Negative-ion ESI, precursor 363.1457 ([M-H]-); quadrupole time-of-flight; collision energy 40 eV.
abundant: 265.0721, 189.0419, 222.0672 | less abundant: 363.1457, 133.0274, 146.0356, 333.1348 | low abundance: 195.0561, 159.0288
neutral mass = 364.1535
precursor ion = C20H19N4O3-
fragments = 333.1348 C19H17N4O2-, 265.0721 C14H9N4O2-, 189.0419 C8H5N4O2-, 146.0356 C7H4N3O-
neutral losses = CH2O (formaldehyde) to 333.1348
formula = C20H20N4O3
rdbe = 13
groups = amide; benzene ring; pyridine; imidazole
smiles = O=C(c1cnc2[nH]c(=O)[nH]c2c1)N1CC2(CCOCC2)C1c1ccccc1
